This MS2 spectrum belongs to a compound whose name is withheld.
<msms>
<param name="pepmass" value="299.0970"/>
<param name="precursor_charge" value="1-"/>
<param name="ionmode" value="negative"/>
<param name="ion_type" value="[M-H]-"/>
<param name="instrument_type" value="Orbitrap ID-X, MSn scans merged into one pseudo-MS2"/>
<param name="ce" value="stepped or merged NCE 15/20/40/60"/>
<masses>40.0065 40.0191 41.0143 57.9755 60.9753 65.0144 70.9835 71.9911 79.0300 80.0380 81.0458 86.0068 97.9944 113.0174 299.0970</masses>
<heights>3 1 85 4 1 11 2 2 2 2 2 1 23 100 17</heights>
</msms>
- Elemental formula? C15H16N4OS
- SMILES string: CCn1cc(NC(=O)Nc2nc(C)cs2)c2ccccc21
